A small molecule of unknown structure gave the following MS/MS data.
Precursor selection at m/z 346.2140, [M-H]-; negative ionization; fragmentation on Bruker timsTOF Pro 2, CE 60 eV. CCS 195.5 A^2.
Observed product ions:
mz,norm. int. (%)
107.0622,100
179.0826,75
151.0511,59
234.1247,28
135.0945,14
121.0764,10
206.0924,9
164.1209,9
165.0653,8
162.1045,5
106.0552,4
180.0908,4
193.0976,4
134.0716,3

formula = C19H29N3O3
groups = ester; amide; piperidine; imidazole
smiles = C=C(C)C(C)(C)C(=O)N1CCC(c2nc(C)c(C(=O)OCC)[nH]2)CC1
